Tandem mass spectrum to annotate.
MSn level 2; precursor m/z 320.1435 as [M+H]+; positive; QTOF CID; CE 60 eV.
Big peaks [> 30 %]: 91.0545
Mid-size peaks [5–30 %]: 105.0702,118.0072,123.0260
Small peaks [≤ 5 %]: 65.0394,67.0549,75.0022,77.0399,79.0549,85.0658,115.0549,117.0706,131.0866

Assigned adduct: [M+H]+. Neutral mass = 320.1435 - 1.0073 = 319.1362 Da.
Of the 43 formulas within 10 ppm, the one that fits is C16H21N3O2S (+2.4 ppm, RDBE 8).
MS2 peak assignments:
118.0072 C2H4N3OS+, loss of C14H18O
117.0706 C9H9+, loss of C7H13N3O2S
105.0702 C8H9+, loss of C8H13N3O2S
91.0545 C7H7+, loss of C9H15N3O2S; benzyl/tropylium
Bond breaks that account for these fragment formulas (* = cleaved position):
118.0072 *Sc1n[nH]c(=O)n1*
117.0706 *CCCc1ccccc1
105.0702 *CCc1ccccc1
91.0545 *Cc1ccccc1
Answer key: 4-[(oxolan-2-yl)methyl]-3-[(3-phenylpropyl)sulfanyl]-4,5-dihydro-1H-1,2,4-triazol-5-one (C16H21N3O2S); SMILES O=c1[nH]nc(SCCCc2ccccc2)n1CC1CCCO1
